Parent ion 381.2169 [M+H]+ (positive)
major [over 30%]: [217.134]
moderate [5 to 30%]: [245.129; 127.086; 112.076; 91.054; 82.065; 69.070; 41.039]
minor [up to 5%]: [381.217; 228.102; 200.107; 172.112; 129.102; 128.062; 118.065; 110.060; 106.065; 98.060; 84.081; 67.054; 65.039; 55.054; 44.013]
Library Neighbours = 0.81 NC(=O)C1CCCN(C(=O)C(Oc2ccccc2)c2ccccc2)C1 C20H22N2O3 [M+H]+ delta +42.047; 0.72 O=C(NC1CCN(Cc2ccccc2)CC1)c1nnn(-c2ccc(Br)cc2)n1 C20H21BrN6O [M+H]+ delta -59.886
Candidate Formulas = C20H32ClF3O (+0.6 ppm), C23H28N2O3 (-1.0 ppm), C10H27F3N8O4 (-2.9 ppm); 25 CHNOPSFCl formulas within 5 ppm
Formula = C23H28N2O3
Diagnostic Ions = 91.054 = benzyl/tropylium
Smiles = O=C(N)C1CCN(C(=O)C(Oc2cccc(C(C)C)c2)c2ccccc2)CC1
Instrument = Orbitrap ID-X, MSn scans merged into one pseudo-MS2
Collision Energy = merged NCE 15/20/40/60
